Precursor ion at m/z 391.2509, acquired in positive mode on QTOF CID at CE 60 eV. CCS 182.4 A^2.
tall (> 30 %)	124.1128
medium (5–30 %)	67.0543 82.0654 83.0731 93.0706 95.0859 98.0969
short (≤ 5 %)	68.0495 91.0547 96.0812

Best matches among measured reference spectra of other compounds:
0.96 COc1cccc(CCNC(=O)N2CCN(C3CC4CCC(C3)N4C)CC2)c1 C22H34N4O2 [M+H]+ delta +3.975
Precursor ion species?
[M+H]+
Formula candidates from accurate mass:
C13H33ClF2N8O (+0.6 ppm), C20H38O5S (-1.0 ppm), C21H31FN4O2 (+1.3 ppm), C18H35FN4O2S (-7.3 ppm), C16H29F3N8 (-8.0 ppm); 39 CHNOPSFCl formulas within 10 ppm
What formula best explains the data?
C21H31FN4O2
Output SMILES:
COc1ccc(CNC(=O)N2CCN(C3CC4CCC(C3)N4C)CC2)cc1F
